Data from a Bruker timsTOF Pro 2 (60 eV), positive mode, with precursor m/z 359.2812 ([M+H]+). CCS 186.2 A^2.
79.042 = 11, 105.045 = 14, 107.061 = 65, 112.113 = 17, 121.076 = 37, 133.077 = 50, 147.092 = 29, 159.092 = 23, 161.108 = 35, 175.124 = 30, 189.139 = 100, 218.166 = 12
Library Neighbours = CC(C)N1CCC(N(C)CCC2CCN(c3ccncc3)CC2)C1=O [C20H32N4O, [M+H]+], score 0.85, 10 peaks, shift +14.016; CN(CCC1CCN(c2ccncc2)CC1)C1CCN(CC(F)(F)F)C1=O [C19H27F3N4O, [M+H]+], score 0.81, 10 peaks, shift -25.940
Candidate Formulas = C21H34N4O (+1.8 ppm), C19H39N2O2P (-2.8 ppm), C18H38N4OS (-7.6 ppm); 11 CHNOPSFCl formulas within 10 ppm
Formula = C21H34N4O
Precursor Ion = C21H35N4O+
Fragments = 189.139 C12H17N2+, 133.077 C8H9N2+, 107.061 C6H7N2+
Groups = lactam; tertiary amine; pyridine; piperidine
Smiles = C1CC(CCN(C)C2CCCN(C(C)C)C2=O)CCN1c1ccncc1
